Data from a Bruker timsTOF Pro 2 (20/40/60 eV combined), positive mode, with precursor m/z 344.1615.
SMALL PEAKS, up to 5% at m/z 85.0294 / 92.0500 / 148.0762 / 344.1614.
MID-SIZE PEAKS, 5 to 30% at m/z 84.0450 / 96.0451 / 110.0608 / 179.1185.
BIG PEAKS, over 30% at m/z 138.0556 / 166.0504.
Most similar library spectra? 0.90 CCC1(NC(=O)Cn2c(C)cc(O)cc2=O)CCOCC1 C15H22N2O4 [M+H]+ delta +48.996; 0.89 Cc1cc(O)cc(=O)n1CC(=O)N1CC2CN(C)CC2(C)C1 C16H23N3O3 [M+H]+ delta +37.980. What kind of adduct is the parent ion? [M+H]+. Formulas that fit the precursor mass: C11H18F5N7 (-0.5 ppm), C10H23ClFN7O3 (+2.1 ppm), C18H21N3O4 (+3.0 ppm), C15H25ClF3NO2 (+4.8 ppm); 50 CHNOPSFCl formulas within 10 ppm. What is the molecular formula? C18H21N3O4. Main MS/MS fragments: 179.1185 C10H15N2O+, 166.0504 C8H8NO3+, 138.0556 C7H8NO2+. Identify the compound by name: 2-(4-hydroxy-6-methyl-2-oxo-1,2-dihydropyridin-1-yl)-N-methyl-N-[(2R,3S)-2-(pyridin-3-yl)oxolan-3-yl]acetamide. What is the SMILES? n1cccc(C2OCCC2N(C)C(=O)Cn2c(C)cc(O)cc2=O)c1.
